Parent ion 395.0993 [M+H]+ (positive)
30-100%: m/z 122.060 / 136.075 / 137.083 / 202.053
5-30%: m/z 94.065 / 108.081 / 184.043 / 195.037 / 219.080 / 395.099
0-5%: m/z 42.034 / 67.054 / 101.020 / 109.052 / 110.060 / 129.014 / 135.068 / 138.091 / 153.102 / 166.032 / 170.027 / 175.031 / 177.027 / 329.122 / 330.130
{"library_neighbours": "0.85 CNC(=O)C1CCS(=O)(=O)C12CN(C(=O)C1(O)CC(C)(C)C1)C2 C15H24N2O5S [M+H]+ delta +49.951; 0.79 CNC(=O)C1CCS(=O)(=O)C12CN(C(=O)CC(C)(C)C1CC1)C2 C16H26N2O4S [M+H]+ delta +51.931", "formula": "C14H17F3N4O4S", "smiles": "c1(C)c(C(=O)N2CC3(C2)C(C(=O)NC)CCS3(=O)=O)n[nH]c1C(F)(F)F", "instrument": "Orbitrap ID-X", "collision_energy": "stepped or merged NCE 20/30/60"}
